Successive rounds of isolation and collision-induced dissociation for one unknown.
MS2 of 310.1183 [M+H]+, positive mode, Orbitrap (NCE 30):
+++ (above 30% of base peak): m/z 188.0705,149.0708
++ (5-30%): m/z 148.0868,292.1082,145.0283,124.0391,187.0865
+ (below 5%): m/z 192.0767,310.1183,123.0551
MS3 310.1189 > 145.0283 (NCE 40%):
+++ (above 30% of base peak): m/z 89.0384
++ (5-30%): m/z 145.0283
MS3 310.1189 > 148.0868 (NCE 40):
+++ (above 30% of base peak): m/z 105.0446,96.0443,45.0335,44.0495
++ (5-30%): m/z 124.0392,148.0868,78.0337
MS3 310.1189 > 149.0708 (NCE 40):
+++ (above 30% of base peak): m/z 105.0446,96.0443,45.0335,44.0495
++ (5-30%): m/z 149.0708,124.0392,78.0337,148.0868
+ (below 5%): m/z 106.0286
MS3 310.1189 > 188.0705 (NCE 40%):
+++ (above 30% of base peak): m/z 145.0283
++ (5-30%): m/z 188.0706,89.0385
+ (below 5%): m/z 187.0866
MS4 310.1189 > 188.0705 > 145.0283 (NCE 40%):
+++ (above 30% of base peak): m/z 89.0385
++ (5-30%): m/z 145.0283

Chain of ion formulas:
C17H16N3O3+ -(C8H11N3O)-> C9H5O2+
C17H16N3O3+ -(C9H6O3)-> C8H10N3+
C17H16N3O3+ -(C9H7NO2)-> C8H9N2O+
C17H16N3O3+ -(C6H6N2O)-> C11H10NO2+ -(C2H5N)-> C9H5O2+
- Elemental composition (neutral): C17H15N3O3
- Structure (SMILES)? O=C(NCCNC(=O)c1cc2ccccc2o1)c1ccccn1
